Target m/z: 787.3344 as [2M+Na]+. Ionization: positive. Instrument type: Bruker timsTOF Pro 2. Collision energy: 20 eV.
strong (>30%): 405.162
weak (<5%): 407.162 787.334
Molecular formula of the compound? C19H27FN2O3S
